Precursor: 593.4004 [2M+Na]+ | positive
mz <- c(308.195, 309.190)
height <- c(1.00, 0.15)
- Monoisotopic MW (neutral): 285.2052
- State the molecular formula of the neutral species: C14H27N3O3
- Key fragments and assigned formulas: 308.195 C14H27N3NaO3+
- Instrument: Bruker timsTOF Pro 2
- CE: 60 eV
- Collision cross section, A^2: 250.7
